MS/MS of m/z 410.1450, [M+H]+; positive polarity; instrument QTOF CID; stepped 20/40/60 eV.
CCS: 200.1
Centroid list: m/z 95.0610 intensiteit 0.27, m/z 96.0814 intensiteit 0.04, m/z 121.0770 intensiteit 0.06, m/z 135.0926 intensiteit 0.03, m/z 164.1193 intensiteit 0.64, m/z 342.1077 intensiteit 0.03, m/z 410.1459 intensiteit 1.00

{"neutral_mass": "409.1373", "precursor_ion": "C21H21FN5OS+", "fragments": "96.0814 C6H10N+", "formula": "C21H20FN5OS", "smiles": "O=c1[nH]c(CN2CCCC(c3ncc[nH]3)C2)nc2cc(-c3ccc(F)cc3)sc12", "name": "6-(4-fluorophenyl)-2-{[3-(1H-imidazol-2-yl)piperidin-1-yl]methyl}-3H,4H-thieno[3,2-d]pyrimidin-4-one"}
